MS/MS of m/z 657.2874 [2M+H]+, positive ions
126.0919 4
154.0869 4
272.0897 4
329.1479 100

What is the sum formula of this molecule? C16H19F3N2O2
Looking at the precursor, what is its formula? C32H39F6N4O4+
Canonical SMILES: CCN1CC(C(=O)Nc2ccc(C)c(C(F)(F)F)c2)CCC1=O
Instrument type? Bruker timsTOF Pro 2
CE: 40 eV
CCS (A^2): 230.0
